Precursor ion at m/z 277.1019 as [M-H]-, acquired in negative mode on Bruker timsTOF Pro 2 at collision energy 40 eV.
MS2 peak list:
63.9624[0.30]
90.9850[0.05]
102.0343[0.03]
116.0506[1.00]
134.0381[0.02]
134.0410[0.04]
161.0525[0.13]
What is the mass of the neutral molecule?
278.1089
Can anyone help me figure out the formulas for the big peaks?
161.0525 C6H11NO2S-; 134.0410 C5H10O2S-; 116.0506 C8H6N-; 90.9850 C2H3O2S-; 63.9624 O2S-
What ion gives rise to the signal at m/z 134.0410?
C5H10O2S-
What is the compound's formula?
C14H18N2O2S
Double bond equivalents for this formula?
7
What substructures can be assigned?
nitrile; sulfonamide; benzene ring
Elucidated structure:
C1CCCCC1NS(=O)(=O)Cc1ccccc1C#N
